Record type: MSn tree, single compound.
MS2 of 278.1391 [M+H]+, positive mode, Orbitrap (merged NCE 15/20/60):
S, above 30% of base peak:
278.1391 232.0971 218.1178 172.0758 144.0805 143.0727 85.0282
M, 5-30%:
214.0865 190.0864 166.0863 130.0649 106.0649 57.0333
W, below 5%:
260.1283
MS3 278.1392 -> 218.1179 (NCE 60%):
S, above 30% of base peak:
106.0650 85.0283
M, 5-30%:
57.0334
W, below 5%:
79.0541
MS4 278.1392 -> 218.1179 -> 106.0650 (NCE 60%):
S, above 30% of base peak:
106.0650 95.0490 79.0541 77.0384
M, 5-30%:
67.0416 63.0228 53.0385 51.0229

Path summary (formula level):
C15H20NO4+ -(C2H4O2)-> C13H16NO2+ -(C6H8O2)-> C7H8N+
Deduce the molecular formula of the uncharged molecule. C15H19NO4. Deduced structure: CCOC1CC1C(=O)Nc1ccc(CCC(=O)O)cc1.
